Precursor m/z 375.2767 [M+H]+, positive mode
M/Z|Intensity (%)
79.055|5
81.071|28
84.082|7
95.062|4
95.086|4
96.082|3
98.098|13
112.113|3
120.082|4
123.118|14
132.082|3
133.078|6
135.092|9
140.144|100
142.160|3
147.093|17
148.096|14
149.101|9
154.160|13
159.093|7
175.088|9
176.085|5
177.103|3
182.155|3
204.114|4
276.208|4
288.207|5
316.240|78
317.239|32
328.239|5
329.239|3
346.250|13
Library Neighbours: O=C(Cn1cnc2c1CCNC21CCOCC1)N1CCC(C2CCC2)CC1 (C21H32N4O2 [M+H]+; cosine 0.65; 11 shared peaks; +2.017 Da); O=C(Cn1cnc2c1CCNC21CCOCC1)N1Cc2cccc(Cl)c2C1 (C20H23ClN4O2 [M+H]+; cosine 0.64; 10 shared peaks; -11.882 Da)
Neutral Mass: 374.2682
Formula: C21H34N4O2
Precursor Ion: C21H35N4O2+
Name: 1-[2-(propan-2-yl)azepan-1-yl]-2-{1,5,6,7-tetrahydrospiro[imidazo[4,5-c]pyridine-4,4'-oxan]-1-yl}ethan-1-one
Smiles: CC(C)C1CCCCCN1C(=O)Cn1cnc2c1CCNC21CCOCC1
Instrument: Bruker timsTOF Pro 2
Collision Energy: 60 eV
Ccs: 197.0
